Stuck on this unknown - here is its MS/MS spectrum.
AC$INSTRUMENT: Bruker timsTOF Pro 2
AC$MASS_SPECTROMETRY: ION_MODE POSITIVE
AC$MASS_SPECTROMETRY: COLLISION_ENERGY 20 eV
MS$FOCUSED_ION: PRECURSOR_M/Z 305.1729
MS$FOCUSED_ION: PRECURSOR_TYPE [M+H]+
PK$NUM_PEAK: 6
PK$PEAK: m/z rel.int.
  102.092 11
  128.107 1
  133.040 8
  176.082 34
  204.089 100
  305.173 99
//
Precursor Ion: C14H21N6O2+
Formula: C14H20N6O2
Smiles: Cn1nnc2cc(C(=O)NCCN3CCCOCC3)cnc21
